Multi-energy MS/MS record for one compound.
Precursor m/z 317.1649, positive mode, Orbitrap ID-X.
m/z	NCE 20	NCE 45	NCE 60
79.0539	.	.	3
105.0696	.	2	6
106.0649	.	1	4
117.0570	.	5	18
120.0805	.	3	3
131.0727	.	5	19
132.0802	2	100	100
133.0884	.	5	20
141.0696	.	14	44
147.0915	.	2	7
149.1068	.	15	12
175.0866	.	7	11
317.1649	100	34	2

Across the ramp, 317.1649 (C21H21N2O+) is the base peak at the low end and 132.0802 (C9H10N+) at the high end.
Fragmented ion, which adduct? [M+H]+
Write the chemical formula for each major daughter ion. 175.0866 C10H11N2O+, 149.1068 C9H13N2+, 141.0696 C11H9+, 133.0884 C9H11N+, 132.0802 C9H10N+, 131.0727 C9H9N+, 117.0570 C8H7N+
Formula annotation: C21H20N2O
Connectivity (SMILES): O=C(Cc1cccc2ccccc12)NCc1ccc(C2CC2)nc1
